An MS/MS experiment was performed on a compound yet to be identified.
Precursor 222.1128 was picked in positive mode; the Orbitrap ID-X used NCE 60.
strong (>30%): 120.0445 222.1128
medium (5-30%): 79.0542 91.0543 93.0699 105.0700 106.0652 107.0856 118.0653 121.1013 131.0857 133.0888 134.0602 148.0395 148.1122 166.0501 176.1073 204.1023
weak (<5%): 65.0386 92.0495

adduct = [M+H]+
formula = C12H15NO3
smiles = CC1(C)CCc2[nH]c(=O)c(C(=O)O)cc2C1
